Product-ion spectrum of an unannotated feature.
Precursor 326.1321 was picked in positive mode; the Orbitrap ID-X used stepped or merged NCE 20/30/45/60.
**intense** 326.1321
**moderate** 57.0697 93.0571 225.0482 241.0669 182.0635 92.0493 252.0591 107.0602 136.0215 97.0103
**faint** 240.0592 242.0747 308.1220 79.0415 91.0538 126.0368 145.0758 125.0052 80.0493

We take [M+H]+, so the intact neutral weighs 326.1321 - 1.0073 = 325.1248 Da.
Even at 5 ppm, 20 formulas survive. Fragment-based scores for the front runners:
C18H19N3OS -0.2 ppm, 100%
C10H15N9O4 +0.4 ppm, 90%
C8H17F2N9OS +1.0 ppm, 88%
In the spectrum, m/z 136.0215 is attributed to C7H6NS+ from C18H19N3OS, which C10H15N9O4 cannot reproduce.
Taking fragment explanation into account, C18H19N3OS ranks highest (-0.2 ppm; RDBE 11).
Peak-by-peak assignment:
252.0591 C14H10N3S+, loss of C4H10O
225.0482 C13H9N2S+, loss of C5H11NO
93.0571 C6H7N+, loss of C12H13N2OS
92.0493 C6H6N+, loss of C12H14N2OS
57.0697 C4H9+, loss of C14H11N3OS; butyl cation
Fragment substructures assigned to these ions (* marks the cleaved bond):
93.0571 *Cc1ccccn1
92.0493 *Cc1ccccn1
57.0697 *C(C)(C)C
Output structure CC(C)(C)C(=O)N(Cc1ccccn1)c1nc2ccccc2s1, formula C18H19N3OS.
